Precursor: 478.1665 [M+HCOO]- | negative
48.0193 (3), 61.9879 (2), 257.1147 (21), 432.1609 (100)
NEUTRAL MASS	433.1685
FORMULA	C22H23N7OS
FRAGMENTS	432.1609 C22H22N7OS-; 257.1147 C12H13N6O-
SMILES	Cc1cc(C)n(-c2cc(NCCNC(=O)c3sc(-c4ccccc4)nc3C)ncn2)n1
INSTRUMENT	Orbitrap ID-X
COLLISION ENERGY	NCE 15%
